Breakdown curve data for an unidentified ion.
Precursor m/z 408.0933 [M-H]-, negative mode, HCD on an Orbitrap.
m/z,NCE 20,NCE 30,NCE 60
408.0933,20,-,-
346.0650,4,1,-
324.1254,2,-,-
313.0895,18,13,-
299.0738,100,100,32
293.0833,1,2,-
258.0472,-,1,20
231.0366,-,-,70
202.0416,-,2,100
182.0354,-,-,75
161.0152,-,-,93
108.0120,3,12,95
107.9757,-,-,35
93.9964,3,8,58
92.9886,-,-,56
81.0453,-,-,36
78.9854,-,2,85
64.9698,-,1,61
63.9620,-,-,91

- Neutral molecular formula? C17H17F2N5O3S
- Elucidated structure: CN1C(N)=NC(C)(c2cc(NC(=O)c3ccc(F)cn3)ccc2F)CS1(=O)=O
- Structure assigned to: Verubecestat
